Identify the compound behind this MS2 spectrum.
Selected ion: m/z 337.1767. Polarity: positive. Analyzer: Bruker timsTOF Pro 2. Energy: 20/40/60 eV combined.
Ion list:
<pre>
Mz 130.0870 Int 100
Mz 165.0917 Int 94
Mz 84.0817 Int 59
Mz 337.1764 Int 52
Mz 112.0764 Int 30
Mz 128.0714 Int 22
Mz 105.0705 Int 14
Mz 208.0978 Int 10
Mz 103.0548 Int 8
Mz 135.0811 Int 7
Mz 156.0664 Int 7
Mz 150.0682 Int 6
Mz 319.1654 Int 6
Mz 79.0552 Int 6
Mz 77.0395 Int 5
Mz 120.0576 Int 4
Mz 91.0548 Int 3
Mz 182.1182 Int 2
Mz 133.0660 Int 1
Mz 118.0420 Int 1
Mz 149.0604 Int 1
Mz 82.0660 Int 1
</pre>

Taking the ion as [M+H]+, the neutral mass is 337.1767 - 1.0073 = 336.1694 Da.
With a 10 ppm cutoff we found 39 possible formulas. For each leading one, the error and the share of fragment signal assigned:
C17H24N2O5 +2.7 ppm, 99%
C15H26F2N2O2S +3.3 ppm, 97%
C11H25N6O4P +5.8 ppm, 95%
C10H21FN8O4 +7.3 ppm, 97%
C17H24N2O5 (+2.7 ppm, RDBE 7) gives the best fit to the product ions.
How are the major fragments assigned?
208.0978 C11H14NO3+, loss of C6H11NO2
165.0917 C10H13O2+, loss of C7H12N2O3
135.0811 C9H11O+, loss of C8H14N2O4
130.0870 C6H12NO2+, loss of C11H13NO3
128.0714 C6H10NO2+, loss of C11H15NO3
112.0764 C6H10NO+, loss of C11H15NO4
105.0705 C8H9+, loss of C9H16N2O5
103.0548 C8H7+, loss of C9H18N2O5
84.0817 C5H10N+, loss of C12H15NO5; tetrahydropyridinium (piperidine type)
Observed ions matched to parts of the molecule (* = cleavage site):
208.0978 *C(=O)NCCc1ccc(OC)cc1OC
165.0917 *CCc1ccc(OC)cc1OC
130.0870 *N1CCCC(C(=O)O)C1
128.0714 *N1CCCC(C(=O)O)C1
Best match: COc1cc(OC)ccc1CCNC(=O)N1CCCC(C(=O)O)C1 [C17H24N2O5]
